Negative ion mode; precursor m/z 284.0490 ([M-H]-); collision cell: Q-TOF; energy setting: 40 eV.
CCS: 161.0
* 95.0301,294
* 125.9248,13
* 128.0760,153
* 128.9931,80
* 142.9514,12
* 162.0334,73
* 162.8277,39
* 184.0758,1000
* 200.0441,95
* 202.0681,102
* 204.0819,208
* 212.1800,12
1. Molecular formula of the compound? C13H13ClFNO3
2. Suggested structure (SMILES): O=C(O)C1CCCCN1C(=O)c1cccc(F)c1Cl
